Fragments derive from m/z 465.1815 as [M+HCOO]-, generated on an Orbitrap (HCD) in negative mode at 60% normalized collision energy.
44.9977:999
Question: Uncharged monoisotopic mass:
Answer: 420.1831
Question: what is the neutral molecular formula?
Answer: C20H28N4O4S
Question: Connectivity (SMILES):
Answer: C1CN(S(=O)(=O)c2cn(C)cn2)CCCN1C(=O)c1ccc(OCCCC)cc1
